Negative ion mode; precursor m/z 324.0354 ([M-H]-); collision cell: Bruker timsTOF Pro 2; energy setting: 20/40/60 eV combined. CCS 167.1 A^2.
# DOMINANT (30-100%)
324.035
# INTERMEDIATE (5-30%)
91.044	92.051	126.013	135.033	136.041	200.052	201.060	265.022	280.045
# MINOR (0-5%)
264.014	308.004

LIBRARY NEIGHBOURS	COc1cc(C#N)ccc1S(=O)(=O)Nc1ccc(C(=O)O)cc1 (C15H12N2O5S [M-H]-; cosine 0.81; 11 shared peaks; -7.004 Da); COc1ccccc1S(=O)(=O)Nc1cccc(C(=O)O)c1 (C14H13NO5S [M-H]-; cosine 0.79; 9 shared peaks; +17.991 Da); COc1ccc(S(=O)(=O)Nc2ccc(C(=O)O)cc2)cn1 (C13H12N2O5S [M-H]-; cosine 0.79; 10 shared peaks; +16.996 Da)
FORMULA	C14H12FNO5S
RDBE	9
SMILES	c1cc(F)cc(S(=O)(=O)Nc2ccc(C(=O)O)cc2)c1OC
NAME	4-(5-fluoro-2-methoxybenzenesulfonamido)benzoic acid
